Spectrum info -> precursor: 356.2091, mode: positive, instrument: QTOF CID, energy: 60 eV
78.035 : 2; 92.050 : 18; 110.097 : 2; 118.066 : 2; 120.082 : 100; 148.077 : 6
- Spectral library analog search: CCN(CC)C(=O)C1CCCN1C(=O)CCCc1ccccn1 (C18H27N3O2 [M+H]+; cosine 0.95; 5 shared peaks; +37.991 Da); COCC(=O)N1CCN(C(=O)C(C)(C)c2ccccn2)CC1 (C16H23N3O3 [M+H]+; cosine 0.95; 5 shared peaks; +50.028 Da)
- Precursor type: [M+H]+
- exact_mass_neutral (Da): 355.2008
- MolecularFormula: C19H25N5O2
- Which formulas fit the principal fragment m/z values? 148.077 C9H10NO+, 120.082 C8H10N+, 92.050 C6H6N+
- Rings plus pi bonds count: 10
- In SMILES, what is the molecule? Cn1c(C2C(C3CC3)CCN2C(=O)CCCc2ccccn2)n[nH]c1=O
